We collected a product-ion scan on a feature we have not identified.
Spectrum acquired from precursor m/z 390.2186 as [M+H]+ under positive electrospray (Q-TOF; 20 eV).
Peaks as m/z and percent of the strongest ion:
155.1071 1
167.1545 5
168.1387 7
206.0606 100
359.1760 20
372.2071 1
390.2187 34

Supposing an [M+H]+ ion, M works out to 390.2186 - 1.0073 = 389.2113 Da.
Exam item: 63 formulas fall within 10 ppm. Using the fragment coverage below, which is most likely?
C13H32FN5O5S +1.3 ppm, 90%
C15H29FN7O2P +2.3 ppm, 100%
C24H27N3O2 +2.6 ppm, 100%
C19H28ClN7 +4.8 ppm, 93%
Fragment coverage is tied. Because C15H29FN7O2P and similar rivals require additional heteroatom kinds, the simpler C24H27N3O2 is chosen (+2.6 ppm; RDBE 13).
Identify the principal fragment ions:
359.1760 C23H23N2O2+, loss of methylamine (CH5N)
206.0606 C14H8NO+, loss of C10H20N2O
168.1387 C10H18NO+, loss of C14H10N2O
167.1545 C10H19N2+, loss of C14H9NO2
Note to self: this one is CNC(=O)CC1(CNC(=O)c2ccccc2-c2ccccc2C#N)CCCCC1, C24H27N3O2.
